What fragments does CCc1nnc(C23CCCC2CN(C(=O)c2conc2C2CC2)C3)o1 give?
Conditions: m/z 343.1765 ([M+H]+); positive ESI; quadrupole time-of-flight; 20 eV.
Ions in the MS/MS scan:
108.045 44
136.040 208
138.056 125
206.130 69
208.145 274
234.124 143
315.182 73
343.177 999
